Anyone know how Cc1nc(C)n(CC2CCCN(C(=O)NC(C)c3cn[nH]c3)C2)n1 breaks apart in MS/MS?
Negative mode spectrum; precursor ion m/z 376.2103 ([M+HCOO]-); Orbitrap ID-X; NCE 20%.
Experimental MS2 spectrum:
330.2046 = 0.03 C16H24N7O-
236.1510 = 0.07 C11H18N5O-
93.0453 = 0.29 C5H5N2-
44.9977 = 1.00
